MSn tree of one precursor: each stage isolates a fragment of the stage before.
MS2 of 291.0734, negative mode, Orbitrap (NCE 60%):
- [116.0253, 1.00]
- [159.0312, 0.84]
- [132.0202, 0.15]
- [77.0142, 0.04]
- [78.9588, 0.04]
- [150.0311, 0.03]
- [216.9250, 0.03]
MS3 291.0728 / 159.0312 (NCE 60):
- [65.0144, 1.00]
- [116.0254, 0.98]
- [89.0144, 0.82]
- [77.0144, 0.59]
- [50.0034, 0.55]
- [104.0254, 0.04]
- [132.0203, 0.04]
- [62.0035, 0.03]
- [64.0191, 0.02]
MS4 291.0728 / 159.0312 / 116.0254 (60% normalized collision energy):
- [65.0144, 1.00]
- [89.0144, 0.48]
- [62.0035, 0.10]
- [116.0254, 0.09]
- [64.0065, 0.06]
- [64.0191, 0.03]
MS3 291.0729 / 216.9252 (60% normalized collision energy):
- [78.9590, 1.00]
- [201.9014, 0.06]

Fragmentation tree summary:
C12H11N4O5-, minus C5H8O4 gives C7H3N4O-, minus CHNO gives C6H2N3-
Question: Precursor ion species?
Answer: [M-H]-
Question: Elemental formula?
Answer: C12H12N4O5
Question: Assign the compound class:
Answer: Nucleosides, nucleotides, and analogues / Pyrrolopyrimidine nucleosides and nucleotides
Question: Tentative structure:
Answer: N#Cc1cn(C2OC(CO)C(O)C2O)c2nc[nH]c(=O)c12
Question: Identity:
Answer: Jaspamycin
